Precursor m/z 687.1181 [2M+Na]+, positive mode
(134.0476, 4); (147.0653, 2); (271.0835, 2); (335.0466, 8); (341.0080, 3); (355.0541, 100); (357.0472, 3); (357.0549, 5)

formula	C13H14F2N2O4S
groups	sulfone, benzene ring
smiles	CCc1nnc(CS(=O)(=O)Cc2cccc(OC(F)F)c2)o1
instrument	Bruker timsTOF Pro 2
collision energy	40 eV
ccs	239.4
